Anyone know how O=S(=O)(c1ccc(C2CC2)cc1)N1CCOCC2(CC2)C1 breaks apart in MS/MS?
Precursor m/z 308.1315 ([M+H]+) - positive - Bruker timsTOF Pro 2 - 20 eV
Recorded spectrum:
96.0832, 2
110.0980, 19 <C7H12N+>
112.0749, 2 <C6H10NO+>
114.0908, 4 <C6H12NO+>
115.0518, 4
117.0671, 7
117.0722, 5
118.0762, 4 <C9H10+>
127.0996, 40 <C7H13NO+>
142.0884, 10
145.0741, 3
165.0365, 22 <C9H9OS+>
165.0427, 3
181.0319, 100 <C9H9O2S+>
224.0743, 90 <C11H14NO2S+>
242.0858, 31 <C11H16NO3S+>
280.1005, 4 <C14H18NO3S+>
308.1329, 48 <C16H22NO3S+>
Collision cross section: 169.1
